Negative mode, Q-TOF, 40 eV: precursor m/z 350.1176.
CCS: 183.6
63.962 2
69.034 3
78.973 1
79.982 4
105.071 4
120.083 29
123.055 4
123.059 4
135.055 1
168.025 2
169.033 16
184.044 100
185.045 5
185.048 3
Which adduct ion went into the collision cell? [M-H]-
Deduce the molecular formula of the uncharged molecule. C16H21N3O4S
SMILES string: Cc1noc(C2OCCC2CNS(=O)(=O)c2ccc(C)c(C)c2)n1
